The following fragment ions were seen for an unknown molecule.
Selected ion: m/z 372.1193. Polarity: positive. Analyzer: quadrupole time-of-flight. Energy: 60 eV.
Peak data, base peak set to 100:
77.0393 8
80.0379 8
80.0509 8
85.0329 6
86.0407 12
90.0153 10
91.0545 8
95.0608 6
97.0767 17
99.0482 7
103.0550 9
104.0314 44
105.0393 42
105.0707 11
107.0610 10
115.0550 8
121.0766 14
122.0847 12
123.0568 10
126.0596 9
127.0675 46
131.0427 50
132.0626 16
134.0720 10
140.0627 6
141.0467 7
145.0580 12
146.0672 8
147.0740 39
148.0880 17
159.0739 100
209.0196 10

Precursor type [M+H]+; M(neutral) = 372.1193 - 1.0073 = 371.1120 Da.
Entry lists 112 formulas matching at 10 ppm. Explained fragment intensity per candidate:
C10H19ClFN7O5 0.0 ppm, 100%
C9H19F2N9OS2 -0.5 ppm, 98%
C16H19F2N3O3S +1.4 ppm, 98%
C13H20F3N3O4S -1.7 ppm, 100%
C11H14F5N7O2 -2.4 ppm, 100%
The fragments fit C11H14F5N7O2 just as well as C16H19F2N3O3S, but the true formula is C16H19F2N3O3S (+1.4 ppm, RDBE 8).
How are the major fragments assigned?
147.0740 C6H9F2N2+, loss of C10H11NO3S
145.0580 C6H7F2N2+, loss of C10H13NO3S
131.0427 C5H5F2N2+, loss of C11H15NO3S
97.0767 C5H9N2+, loss of C11H11F2NO3S
95.0608 C5H7N2+, loss of C11H13F2NO3S
91.0545 C7H7+, loss of C9H13F2N3O3S; benzyl/tropylium
Product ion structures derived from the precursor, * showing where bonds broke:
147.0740 *c1c(C(F)F)c(C)nn1C
145.0580 *c1c(C(F)F)c(C)nn1C
97.0767 *c1c(C)nn(C)c1*
95.0608 *c1c(C)nn(C)c1*
Conclusion: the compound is Cc1nn(C)c(S(=O)(=O)N2CCOCC2c2ccccc2)c1C(F)F, formula C16H19F2N3O3S.
